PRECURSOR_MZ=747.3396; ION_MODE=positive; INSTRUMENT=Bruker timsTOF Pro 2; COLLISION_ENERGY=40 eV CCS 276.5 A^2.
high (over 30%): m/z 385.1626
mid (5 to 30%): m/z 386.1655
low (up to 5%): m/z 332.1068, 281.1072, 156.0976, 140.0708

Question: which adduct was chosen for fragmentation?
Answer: [2M+Na]+
Question: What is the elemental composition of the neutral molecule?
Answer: C21H22N4O2
Question: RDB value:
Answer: 13
Question: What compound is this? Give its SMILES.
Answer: CC(c1ccccc1)n1c(NC(=O)C2CCCC(=O)N2)nc2ccccc21
